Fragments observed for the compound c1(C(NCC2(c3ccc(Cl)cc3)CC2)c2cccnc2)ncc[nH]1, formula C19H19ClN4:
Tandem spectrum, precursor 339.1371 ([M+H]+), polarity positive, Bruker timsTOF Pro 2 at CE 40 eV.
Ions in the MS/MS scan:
{"ms2": [[158.0720, 100, "C9H8N3+"], [137.0162, 8, "C8H6Cl+"], [131.0608, 7, "C8H7N2+"], [165.0466, 5, "C10H10Cl+"], [130.0780, 5, "C10H10+"], [129.0706, 4, "C10H9+"], [117.0451, 3, "C7H5N2+"], [157.0623, 2, "C9H7N3+"]]}
